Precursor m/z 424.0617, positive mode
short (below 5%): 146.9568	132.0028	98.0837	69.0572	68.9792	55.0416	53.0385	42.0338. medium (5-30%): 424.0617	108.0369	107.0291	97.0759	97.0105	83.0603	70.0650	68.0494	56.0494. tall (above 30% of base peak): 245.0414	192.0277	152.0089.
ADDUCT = [M+H]+
FORMULA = C18H18FN3O2S3
FRAGMENTS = 245.0414 C9H13N2O2S2+; 192.0277 C10H7FNS+; 97.0759 C5H9N2+; 83.0603 C4H7N2+; 70.0650 C4H8N+; 68.0494 C4H6N+; 56.0494 C3H6N+; 55.0416 C3H5N+
SMILES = O=S(=O)(c1cccs1)N1CCN(Cc2nc(-c3ccc(F)cc3)cs2)CC1
INSTRUMENT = Orbitrap ID-X, MSn scans merged into one pseudo-MS2
COLLISION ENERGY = merged NCE 20/30/40/60
